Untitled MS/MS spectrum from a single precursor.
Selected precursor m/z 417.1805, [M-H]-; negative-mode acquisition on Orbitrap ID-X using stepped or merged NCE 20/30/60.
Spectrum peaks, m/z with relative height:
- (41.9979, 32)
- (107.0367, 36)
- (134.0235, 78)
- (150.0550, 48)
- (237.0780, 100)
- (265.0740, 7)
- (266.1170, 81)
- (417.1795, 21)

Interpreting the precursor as [M-H]- gives M = 417.1805 + 1.0073, i.e. 418.1878 Da.
Searched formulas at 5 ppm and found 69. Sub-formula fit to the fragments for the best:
C19H27N6O3P -1.1 ppm, 100%
C20H27ClN6O2 -1.5 ppm, 100%
C25H26N2O4 -3.5 ppm, 98%
Equal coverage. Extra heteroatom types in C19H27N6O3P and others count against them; C25H26N2O4 stands (-3.5 ppm, RDBE 14).
The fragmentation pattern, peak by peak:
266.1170 C17H16NO2-, loss of C8H9NO2
265.0740 C16H11NO3-, loss of C9H14NO
237.0780 C15H11NO2-, loss of C10H14NO2
150.0550 C8H8NO2-, loss of C17H17NO2
134.0235 C7H4NO2-, loss of C18H21NO2
107.0367 C6H5NO-, loss of C19H20NO3
41.9979 CNO-, loss of C24H25NO3; cyanate
The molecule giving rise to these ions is CCOc1ccc(NC(=O)C(Cc2ccccc2)NC(=O)c2ccc(OC)cc2)cc1 (C25H26N2O4).
